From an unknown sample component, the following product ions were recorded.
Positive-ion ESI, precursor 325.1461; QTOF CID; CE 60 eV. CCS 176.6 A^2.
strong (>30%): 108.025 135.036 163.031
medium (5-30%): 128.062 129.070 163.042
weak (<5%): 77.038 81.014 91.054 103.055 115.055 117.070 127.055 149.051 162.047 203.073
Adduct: [M+H]+
Formula: C18H17FN4O
Groups: amide; primary amine; benzene ring; pyrrolidine; imidazole; aryl fluoride
Smiles: c1c(F)cc2[nH]cnc2c1C(=O)N1CC(N)C(c2ccccc2)C1
Name: (3S,4R)-1-(6-fluoro-1H-1,3-benzodiazole-4-carbonyl)-4-phenylpyrrolidin-3-amine
